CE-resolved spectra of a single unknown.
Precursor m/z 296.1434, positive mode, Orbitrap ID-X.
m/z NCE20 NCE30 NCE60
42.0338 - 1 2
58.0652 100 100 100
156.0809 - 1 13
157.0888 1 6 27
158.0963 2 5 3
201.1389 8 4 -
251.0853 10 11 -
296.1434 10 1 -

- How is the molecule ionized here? [M+H]+
- Write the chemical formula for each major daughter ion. 251.0853 C12H15N2O2S+; 157.0888 C11H11N+; 156.0809 C11H10N+; 58.0652 C3H8N+
- Elemental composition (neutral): C14H21N3O2S
- Resolved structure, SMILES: CNS(=O)(=O)Cc1ccc2[nH]cc(CCN(C)C)c2c1
- Best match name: sumatriptan
